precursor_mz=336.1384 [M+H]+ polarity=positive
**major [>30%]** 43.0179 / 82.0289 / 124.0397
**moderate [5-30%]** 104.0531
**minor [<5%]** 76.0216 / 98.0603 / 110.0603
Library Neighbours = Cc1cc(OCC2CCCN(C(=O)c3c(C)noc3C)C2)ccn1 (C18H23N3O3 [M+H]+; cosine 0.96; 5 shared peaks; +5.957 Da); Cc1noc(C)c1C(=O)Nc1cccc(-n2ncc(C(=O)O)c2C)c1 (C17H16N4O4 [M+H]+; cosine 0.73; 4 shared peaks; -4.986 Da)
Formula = C16H21N3O3S
Fragments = 124.0397 C6H6NO2+, 104.0531 C4H10NS+, 82.0289 C4H4NO+, 43.0179 C2H3O+
Smiles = Cc1noc(C)c1C(=O)NCC(c1ccoc1)N1CCSCC1
Instrument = Orbitrap ID-X
Collision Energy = NCE 60%
